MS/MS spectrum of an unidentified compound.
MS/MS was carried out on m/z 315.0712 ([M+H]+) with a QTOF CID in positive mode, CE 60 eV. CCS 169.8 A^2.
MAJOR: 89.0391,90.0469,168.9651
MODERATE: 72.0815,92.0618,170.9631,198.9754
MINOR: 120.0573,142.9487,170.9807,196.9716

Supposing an [M+H]+ ion, M works out to 315.0712 - 1.0073 = 314.0639 Da.
The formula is C13H19BrN2O2 (+3.0 ppm, RDBE 5).
Breaking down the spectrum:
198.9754 C8H8BrO+, loss of C5H12N2O
168.9651 C7H6Br+, loss of C6H14N2O2
92.0618 C7H8+, loss of C6H12BrN2O2
90.0469 C7H6+, loss of C6H14BrN2O2
89.0391 C7H5+, loss of C6H15BrN2O2
72.0815 C4H10N+, loss of C9H10BrNO2; valine immonium
Pretty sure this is COc1ccc(Br)cc1CNC(=O)C(N)C(C)C - formula checks out as C13H19BrN2O2.
